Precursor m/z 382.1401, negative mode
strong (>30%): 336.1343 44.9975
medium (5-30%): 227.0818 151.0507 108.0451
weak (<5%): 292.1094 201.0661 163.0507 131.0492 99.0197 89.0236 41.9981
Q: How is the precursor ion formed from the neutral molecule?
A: [M+HCOO]-
Q: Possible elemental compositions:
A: C16H23ClF3NO (-0.4 ppm), C19H19N3O3 (-2.2 ppm), C12H16FN9O2 (+2.4 ppm), C12H25ClN5O2P (-4.6 ppm), C14H22F3N3OS (-5.0 ppm); 25 CHNOPSFCl formulas within 5 ppm
Q: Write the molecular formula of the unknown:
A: C19H19N3O3
Q: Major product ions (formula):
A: 336.1343 C19H18N3O3-; 227.0818 C13H11N2O2-; 151.0507 C7H7N2O2-; 108.0451 C6H6NO-; 41.9981 CNO-
Q: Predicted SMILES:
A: Cc1ccc(-c2nc(CCNC(=O)c3ccc(=O)n(C)c3)co2)cc1
Q: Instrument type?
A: Orbitrap ID-X, MSn scans merged into one pseudo-MS2
Q: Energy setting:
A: stepped or merged NCE 15/20/40/60
